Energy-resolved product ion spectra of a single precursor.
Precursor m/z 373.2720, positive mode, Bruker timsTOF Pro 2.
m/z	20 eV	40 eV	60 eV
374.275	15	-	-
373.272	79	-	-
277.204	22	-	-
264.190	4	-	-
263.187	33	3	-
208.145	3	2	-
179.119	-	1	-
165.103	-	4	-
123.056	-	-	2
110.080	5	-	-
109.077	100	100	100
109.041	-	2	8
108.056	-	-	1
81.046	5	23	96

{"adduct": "[M+H]+", "fragments": "277.204 C15H25N4O+; 263.187 C14H23N4O+; 109.077 C6H9N2+; 81.046 C4H5N2+", "formula": "C20H32N6O", "name": "1-[1-(butan-2-yl)-5-methyl-1H-pyrazole-3-carbonyl]-4-[(1-ethyl-1H-pyrazol-4-yl)methyl]-1,4-diazepane", "smiles": "CCC(C)n1nc(C(=O)N2CCCN(Cc3cnn(CC)c3)CC2)cc1C"}
